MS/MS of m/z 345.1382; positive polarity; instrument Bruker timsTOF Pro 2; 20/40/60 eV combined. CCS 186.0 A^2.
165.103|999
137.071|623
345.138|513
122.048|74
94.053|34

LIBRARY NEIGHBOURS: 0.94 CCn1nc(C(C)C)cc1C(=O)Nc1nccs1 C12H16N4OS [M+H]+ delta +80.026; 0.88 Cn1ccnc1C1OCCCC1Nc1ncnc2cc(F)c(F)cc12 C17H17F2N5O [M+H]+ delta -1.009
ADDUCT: [M+H]+
FORMULA: C17H20N4O2S
FRAGMENTS: 165.103 C9H13N2O+; 137.071 C7H9N2O+; 122.048 C6H6N2O+
SMILES: CCn1nc(C(C)C)cc1C(=O)Nc1nc2c(OC)cccc2s1
